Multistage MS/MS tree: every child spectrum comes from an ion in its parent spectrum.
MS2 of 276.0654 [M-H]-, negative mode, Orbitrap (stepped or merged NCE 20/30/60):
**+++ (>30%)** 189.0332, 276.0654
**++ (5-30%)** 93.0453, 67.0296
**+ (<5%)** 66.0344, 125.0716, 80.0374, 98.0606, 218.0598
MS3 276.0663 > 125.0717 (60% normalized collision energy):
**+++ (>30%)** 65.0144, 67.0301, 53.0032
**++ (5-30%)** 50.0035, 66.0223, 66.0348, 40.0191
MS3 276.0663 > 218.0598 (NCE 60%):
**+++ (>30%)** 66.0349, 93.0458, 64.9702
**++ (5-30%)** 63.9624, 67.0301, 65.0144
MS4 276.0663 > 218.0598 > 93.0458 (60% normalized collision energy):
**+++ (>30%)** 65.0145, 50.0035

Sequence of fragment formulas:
C9H14N3O5S- -(C3H5NO4S)-> C6H9N2O-
C9H14N3O5S- -(C2H2O2)-> C7H12N3O3S- -(C2H7NO3S)-> C5H5N2-
Formula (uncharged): C9H15N3O5S
Structure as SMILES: COCCn1cc(S(=O)(=O)N(C)CC(=O)O)cn1
